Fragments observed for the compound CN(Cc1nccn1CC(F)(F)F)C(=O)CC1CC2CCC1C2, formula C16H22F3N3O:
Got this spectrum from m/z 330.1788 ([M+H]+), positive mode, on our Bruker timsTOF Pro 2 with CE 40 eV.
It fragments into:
strong (>30%): 151.048 [C5H6F3N2+] 163.048 [C6H6F3N2+]
medium (5-30%): 194.091 [C7H11F3N3+] 109.102 [C8H13+]
weak (<5%): 95.086 [C7H11+]
